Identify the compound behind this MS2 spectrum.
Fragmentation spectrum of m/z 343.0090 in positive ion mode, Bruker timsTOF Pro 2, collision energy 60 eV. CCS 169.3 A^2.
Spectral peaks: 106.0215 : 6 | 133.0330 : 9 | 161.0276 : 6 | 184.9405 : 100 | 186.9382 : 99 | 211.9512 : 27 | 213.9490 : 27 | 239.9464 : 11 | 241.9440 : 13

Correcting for [M+H]+, the parent compound comes out at 343.0090 - 1.0073 = 342.0017 Da.
The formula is C13H12BrFN2O3 (+0.6 ppm, RDBE 8).
Proposed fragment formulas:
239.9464 C9H4BrFNO+, loss of C4H9NO2
211.9512 C8H4BrFN+, loss of C5H9NO3
161.0276 C9H4FNO+, loss of C4H9BrNO2
133.0330 C8H4FN+, loss of C5H9BrNO3
Cleavage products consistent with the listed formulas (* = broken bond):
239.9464 *C(=O)c1cc2c(F)c(Br)ccc2[nH]1
211.9512 *c1cc2c(F)c(Br)ccc2[nH]1
161.0276 *C(=O)c1cc2c(F)c(*)ccc2[nH]1
133.0330 *c1cc2c(F)c(*)ccc2[nH]1
The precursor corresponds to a C13H12BrFN2O3 species with structure CCC(NC(=O)c1cc2c(F)c(Br)ccc2[nH]1)C(=O)O.
